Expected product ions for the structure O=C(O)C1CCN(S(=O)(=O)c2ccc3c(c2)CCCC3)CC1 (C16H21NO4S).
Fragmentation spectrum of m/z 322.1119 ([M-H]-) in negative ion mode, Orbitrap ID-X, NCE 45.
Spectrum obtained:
Peak m/z;relative abundance;annotation
63.9619;14;O2S-
64.9696;5;HO2S-
148.0428;5;C5H10NO2S-
195.0474;100;C10H11O2S-
210.0584;49;C10H12NO2S-
278.1208;99;C15H20NO2S-
322.1098;6;C16H20NO4S-
